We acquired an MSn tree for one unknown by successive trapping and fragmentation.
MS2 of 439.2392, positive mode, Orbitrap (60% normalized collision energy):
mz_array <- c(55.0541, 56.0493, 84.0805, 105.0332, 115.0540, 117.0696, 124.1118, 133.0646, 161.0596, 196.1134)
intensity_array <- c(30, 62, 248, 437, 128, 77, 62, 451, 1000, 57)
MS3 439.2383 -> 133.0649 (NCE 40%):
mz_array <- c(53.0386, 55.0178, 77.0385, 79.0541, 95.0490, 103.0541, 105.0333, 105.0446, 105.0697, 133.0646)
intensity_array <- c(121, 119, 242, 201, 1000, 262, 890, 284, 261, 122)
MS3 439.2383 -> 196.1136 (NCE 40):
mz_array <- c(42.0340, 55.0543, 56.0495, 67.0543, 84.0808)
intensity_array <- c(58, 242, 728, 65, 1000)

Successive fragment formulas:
C26H32FN2O3+ -(C17H23FN2O2)-> C9H9O+
C26H32FN2O3+ -(C15H17NO2)-> C11H15FNO+
ADDUCT: [M+H]+
FORMULA: C26H31FN2O3
SMILES: O=C(CCC(=O)N1CCC(N2CCC(Oc3ccccc3F)CC2)CC1)c1ccccc1
